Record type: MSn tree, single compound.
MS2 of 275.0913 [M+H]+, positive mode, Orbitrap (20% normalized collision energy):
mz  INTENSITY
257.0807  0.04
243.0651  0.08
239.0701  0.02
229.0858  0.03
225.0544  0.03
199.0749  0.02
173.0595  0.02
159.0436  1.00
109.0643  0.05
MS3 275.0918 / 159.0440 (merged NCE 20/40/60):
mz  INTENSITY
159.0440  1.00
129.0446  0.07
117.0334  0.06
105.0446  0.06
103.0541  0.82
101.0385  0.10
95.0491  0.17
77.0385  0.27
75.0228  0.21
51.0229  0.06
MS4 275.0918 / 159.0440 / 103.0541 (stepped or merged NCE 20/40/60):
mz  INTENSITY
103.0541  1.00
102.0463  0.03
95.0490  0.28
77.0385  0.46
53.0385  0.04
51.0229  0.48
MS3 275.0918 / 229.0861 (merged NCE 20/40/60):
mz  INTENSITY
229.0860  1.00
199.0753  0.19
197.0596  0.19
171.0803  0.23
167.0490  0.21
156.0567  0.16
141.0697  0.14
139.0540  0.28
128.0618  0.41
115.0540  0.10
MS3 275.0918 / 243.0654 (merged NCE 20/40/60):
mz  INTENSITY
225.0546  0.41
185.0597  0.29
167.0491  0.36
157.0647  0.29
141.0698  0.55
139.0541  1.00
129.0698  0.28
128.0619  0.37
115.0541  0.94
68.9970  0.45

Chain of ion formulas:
C15H15O5+, minus C5H8O3 gives C10H7O2+, minus C2O2 gives C8H7+
C15H15O5+, minus CH2O2 gives C14H13O3+
C15H15O5+, minus CH4O gives C14H11O4+
Q: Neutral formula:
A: C15H14O5
Q: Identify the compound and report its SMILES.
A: COC1=CC(=O)OC(C=Cc2ccc3c(c2)OCO3)C1
Q: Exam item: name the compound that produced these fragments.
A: Methysticin
